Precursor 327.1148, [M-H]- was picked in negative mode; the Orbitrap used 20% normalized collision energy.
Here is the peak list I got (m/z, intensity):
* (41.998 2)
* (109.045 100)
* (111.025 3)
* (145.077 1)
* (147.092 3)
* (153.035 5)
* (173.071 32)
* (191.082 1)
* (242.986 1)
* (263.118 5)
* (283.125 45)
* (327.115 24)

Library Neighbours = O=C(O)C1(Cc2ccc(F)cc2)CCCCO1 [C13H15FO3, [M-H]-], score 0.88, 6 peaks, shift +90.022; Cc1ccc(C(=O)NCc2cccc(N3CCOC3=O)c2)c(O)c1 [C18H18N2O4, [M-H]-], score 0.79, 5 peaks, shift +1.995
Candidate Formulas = C14H16N8S (+0.6 ppm), C18H17FN2O3 (-0.7 ppm), C11H17FN8OS (-2.8 ppm); 31 CHNOPSFCl formulas within 5 ppm
Formula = C18H17FN2O3
Fragments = 283.125 C17H16FN2O-, 263.118 C17H15N2O-, 173.071 C10H9N2O-, 109.045 C7H6F-
Neutral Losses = CO2 (carbon dioxide) to 283.125
Smiles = O=C(Cc1ccc(F)cc1)NCc1ccc(C(=O)O)c(C2CC2)n1
